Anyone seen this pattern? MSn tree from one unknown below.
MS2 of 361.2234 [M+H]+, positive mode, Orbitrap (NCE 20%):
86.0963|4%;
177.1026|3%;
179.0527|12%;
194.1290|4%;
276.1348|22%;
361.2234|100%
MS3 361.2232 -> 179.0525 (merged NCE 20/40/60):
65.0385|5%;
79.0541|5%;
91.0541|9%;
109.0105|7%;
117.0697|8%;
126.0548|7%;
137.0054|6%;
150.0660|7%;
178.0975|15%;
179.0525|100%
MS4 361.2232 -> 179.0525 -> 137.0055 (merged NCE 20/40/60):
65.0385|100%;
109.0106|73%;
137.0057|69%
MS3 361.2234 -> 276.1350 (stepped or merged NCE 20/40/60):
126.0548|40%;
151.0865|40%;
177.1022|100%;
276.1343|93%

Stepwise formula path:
C19H29N4O3+ -(C5H11N)-> C14H18N3O3+
Formula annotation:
C19H28N4O3
Assigned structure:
COc1ccnc(N2CCN(C(=O)C3CC(=O)N(CC(C)C)C3)CC2)c1
